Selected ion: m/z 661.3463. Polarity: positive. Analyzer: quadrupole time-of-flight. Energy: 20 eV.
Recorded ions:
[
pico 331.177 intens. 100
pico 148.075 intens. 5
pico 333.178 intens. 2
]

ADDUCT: [2M+H]+
FORMULA: C17H22N4O3
SMILES: Cc1noc(C2(NC(=O)c3cccc(N(C)C)c3)CCOCC2)n1
